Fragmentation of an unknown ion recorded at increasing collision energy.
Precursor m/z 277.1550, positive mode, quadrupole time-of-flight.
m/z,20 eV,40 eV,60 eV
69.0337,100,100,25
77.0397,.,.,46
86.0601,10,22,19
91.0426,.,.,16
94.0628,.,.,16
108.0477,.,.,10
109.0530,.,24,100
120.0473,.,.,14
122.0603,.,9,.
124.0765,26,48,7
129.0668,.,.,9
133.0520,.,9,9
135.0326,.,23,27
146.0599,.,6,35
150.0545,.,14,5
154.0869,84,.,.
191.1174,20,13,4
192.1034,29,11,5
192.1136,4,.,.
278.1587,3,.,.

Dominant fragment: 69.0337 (C4H5O+) at low energy, 109.0530 (C6H7NO+) at high energy.
ADDUCT: [M+H]+
FORMULA: C15H20N2O3
SMILES: COc1ccccc1NC(=O)CCCNC(=O)C1CC1
NAME: 4-(cyclopropylformamido)-N-(2-methoxyphenyl)butanamide
